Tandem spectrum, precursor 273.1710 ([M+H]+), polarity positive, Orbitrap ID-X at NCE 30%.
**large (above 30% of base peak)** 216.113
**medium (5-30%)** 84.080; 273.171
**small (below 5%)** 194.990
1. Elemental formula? C15H20N4O
2. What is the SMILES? COc1ccc2nc(N3CCN(C)CC3)c(C)nc2c1
